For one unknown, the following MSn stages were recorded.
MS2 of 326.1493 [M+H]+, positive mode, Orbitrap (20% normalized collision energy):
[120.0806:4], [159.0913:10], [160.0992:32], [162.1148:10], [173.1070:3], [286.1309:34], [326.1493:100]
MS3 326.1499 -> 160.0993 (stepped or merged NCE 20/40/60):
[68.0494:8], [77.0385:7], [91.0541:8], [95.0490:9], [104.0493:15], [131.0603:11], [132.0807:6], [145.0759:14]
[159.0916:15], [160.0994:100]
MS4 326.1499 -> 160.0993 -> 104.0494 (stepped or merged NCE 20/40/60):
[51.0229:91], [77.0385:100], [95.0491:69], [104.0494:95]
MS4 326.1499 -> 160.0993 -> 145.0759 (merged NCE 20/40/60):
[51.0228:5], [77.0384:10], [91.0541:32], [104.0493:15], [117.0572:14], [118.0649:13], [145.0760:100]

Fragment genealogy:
C18H20N3O3+ -(C8H8NO3)-> C10H12N2+ -(C3H6N)-> C7H6N+
C18H20N3O3+ -(C8H8NO3)-> C10H12N2+ -(CH3)-> C9H9N2+
- Identify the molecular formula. C18H19N3O3
- Any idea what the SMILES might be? N#CCOc1coc(CN2CCN(c3ccccc3)CC2)cc1=O
